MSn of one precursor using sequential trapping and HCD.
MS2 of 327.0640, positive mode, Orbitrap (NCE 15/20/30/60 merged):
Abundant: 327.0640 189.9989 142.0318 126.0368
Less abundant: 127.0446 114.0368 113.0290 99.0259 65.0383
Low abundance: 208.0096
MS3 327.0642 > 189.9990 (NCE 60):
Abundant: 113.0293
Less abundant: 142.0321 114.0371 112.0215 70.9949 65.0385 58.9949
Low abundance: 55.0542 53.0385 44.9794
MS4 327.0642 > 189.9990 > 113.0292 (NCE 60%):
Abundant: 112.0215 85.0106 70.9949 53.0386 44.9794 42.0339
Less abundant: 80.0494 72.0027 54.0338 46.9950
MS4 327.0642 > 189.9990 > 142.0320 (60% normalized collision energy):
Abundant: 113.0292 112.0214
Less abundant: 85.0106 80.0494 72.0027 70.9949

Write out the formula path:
C11H17F2N2O3S2+ -(C5H9F2NO)-> C6H8NO2S2+ -(CHO2S)-> C5H7NS+
C11H17F2N2O3S2+ -(C5H9F2NO)-> C6H8NO2S2+ -(OS)-> C6H8NOS+
Adduct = [M+H]+
Formula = C11H16F2N2O3S2
Smiles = Cc1ncsc1CCS(=O)(=O)NC(=O)C(C)C(C)(F)F
